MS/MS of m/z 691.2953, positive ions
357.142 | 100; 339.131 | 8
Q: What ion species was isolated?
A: [2M+Na]+
Q: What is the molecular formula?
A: C17H22N2O5
Q: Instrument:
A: Bruker timsTOF Pro 2
Q: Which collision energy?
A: 60 eV
Q: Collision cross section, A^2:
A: 262.7
